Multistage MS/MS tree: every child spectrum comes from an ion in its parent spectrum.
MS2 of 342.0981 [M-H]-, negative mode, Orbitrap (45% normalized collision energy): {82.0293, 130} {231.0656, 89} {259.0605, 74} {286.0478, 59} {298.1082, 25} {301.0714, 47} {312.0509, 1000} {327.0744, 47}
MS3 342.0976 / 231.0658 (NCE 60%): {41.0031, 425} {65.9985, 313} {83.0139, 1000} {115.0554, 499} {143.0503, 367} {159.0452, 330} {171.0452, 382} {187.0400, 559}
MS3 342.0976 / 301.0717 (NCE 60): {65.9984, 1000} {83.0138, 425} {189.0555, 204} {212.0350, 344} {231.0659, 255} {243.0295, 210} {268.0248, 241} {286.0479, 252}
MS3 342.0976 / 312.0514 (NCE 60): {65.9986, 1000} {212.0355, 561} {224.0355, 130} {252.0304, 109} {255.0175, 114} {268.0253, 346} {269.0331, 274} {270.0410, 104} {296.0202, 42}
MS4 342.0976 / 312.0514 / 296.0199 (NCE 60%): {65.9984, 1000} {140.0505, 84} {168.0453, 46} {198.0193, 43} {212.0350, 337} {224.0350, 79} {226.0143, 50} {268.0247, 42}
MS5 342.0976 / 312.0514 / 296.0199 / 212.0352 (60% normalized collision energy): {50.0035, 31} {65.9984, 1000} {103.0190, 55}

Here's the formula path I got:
C18H16NO6-, minus C5H5NO2 gives C13H11O4-
C18H16NO6-, minus C2H3N gives C16H13O6-
C18H16NO6-, minus C2H6 gives C16H10NO6-, minus CH4 gives C15H6NO6-
1. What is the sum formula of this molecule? C18H17NO6
2. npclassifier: Polyketides / Aromatic polyketides
3. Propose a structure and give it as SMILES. CC(=O)c1c(O)c(C)c(O)c2c1OC1=CC(=O)C(=C(C)N)C(=O)C12C
4. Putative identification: Usenamine A
5. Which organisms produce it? Dolichousnea longissima
